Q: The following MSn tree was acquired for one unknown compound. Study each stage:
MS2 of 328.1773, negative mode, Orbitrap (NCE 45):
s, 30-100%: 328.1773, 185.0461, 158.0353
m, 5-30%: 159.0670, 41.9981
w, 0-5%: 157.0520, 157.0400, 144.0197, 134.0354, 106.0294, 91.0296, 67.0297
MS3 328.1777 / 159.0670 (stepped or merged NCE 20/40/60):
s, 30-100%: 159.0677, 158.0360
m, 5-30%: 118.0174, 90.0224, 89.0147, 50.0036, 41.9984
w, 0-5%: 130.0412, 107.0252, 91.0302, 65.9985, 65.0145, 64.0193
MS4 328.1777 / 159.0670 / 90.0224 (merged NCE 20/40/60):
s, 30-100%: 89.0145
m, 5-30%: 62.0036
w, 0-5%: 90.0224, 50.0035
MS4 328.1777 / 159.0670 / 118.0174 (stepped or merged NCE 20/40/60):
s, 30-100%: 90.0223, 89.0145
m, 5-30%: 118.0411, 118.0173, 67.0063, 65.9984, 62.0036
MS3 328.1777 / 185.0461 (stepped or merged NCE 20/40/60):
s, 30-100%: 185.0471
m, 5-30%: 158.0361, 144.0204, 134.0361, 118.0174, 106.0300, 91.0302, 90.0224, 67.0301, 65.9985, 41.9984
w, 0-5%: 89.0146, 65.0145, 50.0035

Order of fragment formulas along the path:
C17H22N5O2-, minus C9H15NO2 gives C8H7N4-, minus C3H5N2 gives C5H2N2-
C17H22N5O2-, minus C8H17NO gives C9H5N4O-
Q: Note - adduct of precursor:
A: [M-H]-
Q: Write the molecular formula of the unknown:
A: C17H23N5O2
Q: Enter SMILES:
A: COCC1(C)CCN(C(=O)Nc2ccc(-n3cccn3)nc2)CC1
